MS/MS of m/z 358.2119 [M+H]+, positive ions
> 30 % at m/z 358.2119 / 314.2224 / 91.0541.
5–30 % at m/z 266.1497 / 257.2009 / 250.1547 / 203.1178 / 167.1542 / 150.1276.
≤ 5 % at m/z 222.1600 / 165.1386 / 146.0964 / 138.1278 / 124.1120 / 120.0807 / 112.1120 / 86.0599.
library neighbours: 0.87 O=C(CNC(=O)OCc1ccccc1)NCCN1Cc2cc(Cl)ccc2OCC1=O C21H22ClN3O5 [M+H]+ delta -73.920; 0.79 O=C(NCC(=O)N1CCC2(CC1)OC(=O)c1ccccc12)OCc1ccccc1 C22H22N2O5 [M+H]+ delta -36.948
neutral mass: 357.2052
candidate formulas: C20H27N3O3 (-1.7 ppm), C12H29ClFN7O2 (-2.5 ppm), C14H33Cl2N5O (-4.5 ppm); 21 CHNOPSFCl formulas within 5 ppm
formula: C20H27N3O3
precursor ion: C20H28N3O3+
fragments: 314.2224 C19H28N3O+; 266.1497 C13H20N3O3+; 250.1547 C13H20N3O2+; 203.1178 C12H15N2O+; 167.1542 C10H19N2+; 150.1276 C10H16N+; 120.0807 C8H10N+; 91.0541 C7H7+
diagnostic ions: 91.0541 = benzyl/tropylium
smiles: C(NC(=O)OCc1ccccc1)C(=O)N1CC(N2CC3CCCC3C2)C1
instrument: Orbitrap ID-X
collision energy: NCE 20%
